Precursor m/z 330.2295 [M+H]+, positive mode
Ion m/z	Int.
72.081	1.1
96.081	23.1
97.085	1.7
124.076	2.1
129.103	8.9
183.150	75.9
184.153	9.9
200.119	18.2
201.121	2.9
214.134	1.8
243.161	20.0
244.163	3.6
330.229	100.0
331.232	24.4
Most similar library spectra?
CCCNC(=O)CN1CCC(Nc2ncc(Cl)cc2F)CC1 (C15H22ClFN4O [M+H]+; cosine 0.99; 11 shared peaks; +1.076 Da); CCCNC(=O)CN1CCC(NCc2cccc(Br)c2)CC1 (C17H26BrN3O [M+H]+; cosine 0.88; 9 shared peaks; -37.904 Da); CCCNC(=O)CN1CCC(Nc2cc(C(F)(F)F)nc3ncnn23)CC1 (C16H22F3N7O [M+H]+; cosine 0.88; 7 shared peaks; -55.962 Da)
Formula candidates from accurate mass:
C10H29ClFN9 (+1.1 ppm), C18H27N5O (+2.0 ppm), C12H29F2N5O3 (-4.9 ppm); 10 CHNOPSFCl formulas within 10 ppm
What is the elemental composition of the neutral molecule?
C18H27N5O
Annotated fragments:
243.161 C14H19N4+, 200.119 C12H14N3+, 183.150 C10H19N2O+, 129.103 C6H13N2O+, 96.081 C6H10N+
If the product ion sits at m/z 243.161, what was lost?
C4H9NO
Inferred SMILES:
CCCNC(=O)CN1CCC(Nc2nc(C)cc(C)c2C#N)CC1
MS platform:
Bruker timsTOF Pro 2
CE:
20 eV
CCS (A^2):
187.9
